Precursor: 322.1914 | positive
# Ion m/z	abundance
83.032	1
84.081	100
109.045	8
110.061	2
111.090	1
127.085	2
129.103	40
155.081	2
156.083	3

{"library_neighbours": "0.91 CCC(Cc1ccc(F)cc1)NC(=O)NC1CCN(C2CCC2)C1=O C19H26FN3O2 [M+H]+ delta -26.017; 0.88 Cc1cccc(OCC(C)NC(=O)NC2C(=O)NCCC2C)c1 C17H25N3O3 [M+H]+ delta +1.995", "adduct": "[M+H]+", "neutral_mass": "321.1853", "candidate_formulas": "C12H24F5N3O (+0.5 ppm), C17H24FN3O2 (-3.5 ppm), C18H28NO2P (-5.1 ppm); 17 CHNOPSFCl formulas within 10 ppm", "formula": "C17H24FN3O2", "diagnostic_ions": "109.045 = fluorobenzyl", "smiles": "CC(C)(CNC(=O)NC1CCCCNC1=O)c1ccc(F)cc1", "instrument": "Bruker timsTOF Pro 2", "collision_energy": "40 eV", "ccs": "250.0"}
